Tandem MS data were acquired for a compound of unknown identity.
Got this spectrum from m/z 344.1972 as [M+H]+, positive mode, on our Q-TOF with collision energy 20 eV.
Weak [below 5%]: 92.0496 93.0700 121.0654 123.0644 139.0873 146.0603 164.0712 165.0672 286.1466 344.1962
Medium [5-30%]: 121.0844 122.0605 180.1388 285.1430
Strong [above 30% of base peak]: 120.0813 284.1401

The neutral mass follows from [M+H]+ as 344.1972 - 1.0073 = 343.1899 Da.
With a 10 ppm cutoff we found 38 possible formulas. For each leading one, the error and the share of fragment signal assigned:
C19H25N3O3 +1.0 ppm, 89%
C14H26ClN7O +3.5 ppm, 86%
C13H26N7O2P +4.0 ppm, 89%
C12H22FN9O2 +5.5 ppm, 88%
C17H24F3N3O +8.1 ppm, 86%
Equal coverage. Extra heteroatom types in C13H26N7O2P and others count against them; C19H25N3O3 stands (+1.0 ppm, RDBE 9).
The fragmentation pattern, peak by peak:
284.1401 C16H18N3O2+, loss of C3H8O
180.1388 C11H18NO+, loss of C8H8N2O2
164.0712 C9H10NO2+, loss of C10H16N2O
139.0873 C7H11N2O+, loss of C12H15NO2
122.0605 C7H8NO+, loss of C12H18N2O2
121.0654 C8H9O+, loss of C11H17N3O2
120.0813 C8H10N+, loss of C11H16N2O3
Pretty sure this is COc1ncccc1CNC(=O)NCc1ccccc1COC(C)C - formula checks out as C19H25N3O3.
